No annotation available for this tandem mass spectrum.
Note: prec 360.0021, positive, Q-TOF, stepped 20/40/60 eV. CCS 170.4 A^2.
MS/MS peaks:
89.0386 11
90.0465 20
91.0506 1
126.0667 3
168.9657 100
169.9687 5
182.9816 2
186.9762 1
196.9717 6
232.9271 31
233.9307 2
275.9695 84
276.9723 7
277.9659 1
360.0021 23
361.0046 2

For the [M+H]+ case the neutral comes to 360.0021 - 1.0073 = 358.9948 Da.
The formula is C12H14BrN3O3S (+2.5 ppm, RDBE 7).
Taking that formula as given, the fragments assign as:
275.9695 C9H11BrNO2S+, loss of C3H4N2O
232.9271 C7H6BrO2S+, loss of C5H9N3O
168.9657 C7H6Br+, loss of C5H9N3O3S
90.0465 C7H6+, loss of C5H9BrN3O3S
89.0386 C7H5+, loss of C5H10BrN3O3S
Identity: 5-bromo-N,2-dimethyl-N-[(3-methyl-1,2,4-oxadiazol-5-yl)methyl]benzene-1-sulfonamide, C12H14BrN3O3S, structure Cc1noc(CN(C)S(=O)(=O)c2cc(Br)ccc2C)n1.
